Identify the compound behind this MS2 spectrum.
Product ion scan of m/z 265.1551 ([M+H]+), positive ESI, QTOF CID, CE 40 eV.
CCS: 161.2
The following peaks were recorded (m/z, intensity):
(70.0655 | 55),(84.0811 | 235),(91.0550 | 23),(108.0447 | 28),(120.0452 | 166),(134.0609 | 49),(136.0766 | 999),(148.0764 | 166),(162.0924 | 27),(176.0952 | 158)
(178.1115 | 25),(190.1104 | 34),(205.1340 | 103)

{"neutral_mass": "264.1474", "precursor_ion": "C14H21N2O3+", "fragments": "136.0766 C8H10NO+; 120.0452 C7H6NO+; 84.0811 C5H10N+", "formula": "C14H20N2O3", "groups": "ester; phenol; methoxy; tertiary amine; aniline nitrogen; benzene ring; piperazine", "smiles": "COC(=O)C(C)N1CCN(c2ccc(O)cc2)CC1"}
